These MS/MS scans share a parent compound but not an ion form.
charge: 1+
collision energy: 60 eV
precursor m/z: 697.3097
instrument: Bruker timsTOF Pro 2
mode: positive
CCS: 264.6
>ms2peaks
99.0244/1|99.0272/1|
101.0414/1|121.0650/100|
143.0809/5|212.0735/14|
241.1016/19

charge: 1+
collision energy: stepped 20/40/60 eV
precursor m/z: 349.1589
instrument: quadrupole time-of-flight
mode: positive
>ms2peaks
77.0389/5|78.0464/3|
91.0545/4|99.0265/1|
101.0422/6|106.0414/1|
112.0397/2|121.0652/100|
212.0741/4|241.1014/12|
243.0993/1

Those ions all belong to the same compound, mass 348.1512 from 697.3097 as [2M+H]+, 348.1516 from 349.1589 as [M+H]+.
formula	C18H24N2O3S
fragments	from the [2M+H]+ precursor, 212.0735 C10H14NO2S+, 143.0809 C6H11N2O2+, 121.0650 C8H9O+
smiles	COc1ccc(CN2CC(C(=O)NC3CCSCC3)CC2=O)cc1
name	1-[(4-methoxyphenyl)methyl]-5-oxo-N-(thian-4-yl)pyrrolidine-3-carboxamide
